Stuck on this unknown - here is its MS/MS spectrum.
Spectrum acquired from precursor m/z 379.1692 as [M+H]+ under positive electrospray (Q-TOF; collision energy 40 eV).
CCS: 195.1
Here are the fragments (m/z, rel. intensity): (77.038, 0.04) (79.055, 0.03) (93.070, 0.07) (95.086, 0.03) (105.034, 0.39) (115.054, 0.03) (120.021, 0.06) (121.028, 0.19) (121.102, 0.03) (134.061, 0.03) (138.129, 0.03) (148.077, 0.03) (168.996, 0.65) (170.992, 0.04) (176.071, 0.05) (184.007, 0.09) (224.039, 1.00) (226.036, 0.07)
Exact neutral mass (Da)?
378.1613
Formula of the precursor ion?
C19H27N2O4S+
Major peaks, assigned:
224.039 C10H10NO3S+; 184.007 C7H6NO3S+; 168.996 C7H5O3S+; 121.028 C7H5O2+; 120.021 C7H4O2+; 105.034 C7H5O+; 93.070 C7H9+; 77.038 C6H5+
Assignment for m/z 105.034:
C7H5O+
Elemental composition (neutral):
C19H26N2O4S
Write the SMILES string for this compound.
C1(C2CCN(C(=O)c3cccc(S(=O)(=O)NCC=C)c3)CC2)CCCO1
